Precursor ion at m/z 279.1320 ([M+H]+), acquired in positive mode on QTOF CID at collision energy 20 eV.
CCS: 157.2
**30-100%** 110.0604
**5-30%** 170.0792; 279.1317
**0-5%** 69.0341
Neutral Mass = 278.1242
Formula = C12H17F3N2O2
Fragments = 170.0792 C6H11F3NO+, 110.0604 C6H8NO+
Smiles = Cc1nc(CN2CCCC(O)(C(F)(F)F)C2)c(C)o1
Name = 1-[(2,5-dimethyl-1,3-oxazol-4-yl)methyl]-3-(trifluoromethyl)piperidin-3-ol
